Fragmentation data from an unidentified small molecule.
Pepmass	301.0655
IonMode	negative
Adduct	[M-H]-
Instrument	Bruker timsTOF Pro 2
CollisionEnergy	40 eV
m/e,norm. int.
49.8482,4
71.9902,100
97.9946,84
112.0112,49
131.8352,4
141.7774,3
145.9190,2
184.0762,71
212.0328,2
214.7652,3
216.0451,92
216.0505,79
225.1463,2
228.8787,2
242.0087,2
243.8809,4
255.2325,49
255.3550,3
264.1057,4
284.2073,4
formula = C15H14N2O3S
groups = carboxylic acid; amide; benzene ring; thiazole
name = 2-{[(2,3-dihydro-1H-inden-5-yl)formamido]methyl}-1,3-thiazole-4-carboxylic acid
smiles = O=C(NCc1nc(C(=O)O)cs1)c1ccc2c(c1)CCC2
